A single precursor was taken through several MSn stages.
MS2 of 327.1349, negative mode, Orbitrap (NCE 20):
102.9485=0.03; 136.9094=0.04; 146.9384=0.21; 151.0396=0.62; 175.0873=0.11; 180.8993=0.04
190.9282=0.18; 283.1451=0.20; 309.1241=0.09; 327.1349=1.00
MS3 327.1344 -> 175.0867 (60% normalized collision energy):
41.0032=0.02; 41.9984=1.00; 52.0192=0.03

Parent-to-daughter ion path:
C18H19N2O4- -(C8H8O3)-> C10H11N2O-
Question: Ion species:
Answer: [M-H]-
Question: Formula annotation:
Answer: C18H20N2O4
Question: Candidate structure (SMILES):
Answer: O=C(O)C1CC=CCC1C(=O)Nc1ccc(N2CCCC2=O)cc1
Question: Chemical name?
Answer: 6-{[4-(2-oxo-1-pyrrolidinyl)anilino]carbonyl}-3-cyclohexene-1-carboxylic acid
